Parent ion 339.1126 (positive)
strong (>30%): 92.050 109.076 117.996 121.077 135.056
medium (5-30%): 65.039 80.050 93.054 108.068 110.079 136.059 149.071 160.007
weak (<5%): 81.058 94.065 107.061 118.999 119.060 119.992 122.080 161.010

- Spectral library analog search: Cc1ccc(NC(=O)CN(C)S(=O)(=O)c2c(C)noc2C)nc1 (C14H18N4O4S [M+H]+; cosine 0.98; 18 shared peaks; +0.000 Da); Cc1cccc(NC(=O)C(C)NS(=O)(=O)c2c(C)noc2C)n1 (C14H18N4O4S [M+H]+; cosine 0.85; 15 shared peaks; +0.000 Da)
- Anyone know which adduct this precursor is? [M+H]+
- MolecularFormula: C14H18N4O4S
- Assigned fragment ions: 135.056 C7H7N2O+, 121.077 C7H9N2+, 117.996 C3H4NO2S+, 109.076 C6H9N2+, 92.050 C6H6N+
- Proposed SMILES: c1ccc(C)nc1NC(=O)CN(C)S(=O)(=O)c1c(C)noc1C
- Which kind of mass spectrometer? Bruker timsTOF Pro 2
- CE: 60 eV
- Collision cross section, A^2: 176.2
